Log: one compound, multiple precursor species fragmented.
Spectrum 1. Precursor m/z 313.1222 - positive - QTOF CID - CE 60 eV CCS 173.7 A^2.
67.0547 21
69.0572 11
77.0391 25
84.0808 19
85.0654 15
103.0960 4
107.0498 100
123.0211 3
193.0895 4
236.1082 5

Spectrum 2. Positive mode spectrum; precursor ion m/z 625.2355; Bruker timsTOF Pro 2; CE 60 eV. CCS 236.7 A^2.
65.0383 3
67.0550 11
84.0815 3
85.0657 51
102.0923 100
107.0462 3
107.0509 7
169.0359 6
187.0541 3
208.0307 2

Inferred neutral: 312.1149 from 313.1222 as [M+H]+; 312.1141 from 625.2355 as [2M+H]+
FORMULA: C14H20N2O4S
FRAGMENTS: from the [2M+H]+ precursor, 102.0923 C5H12NO+; 85.0657 C5H9O+; 84.0815 C5H10N+; 67.0550 C5H7+
SMILES: CS(=O)(=O)c1ccc(CNC(=O)NCC2CCCO2)cc1
NAME: 1-[(4-methanesulfonylphenyl)methyl]-3-[(oxolan-2-yl)methyl]urea
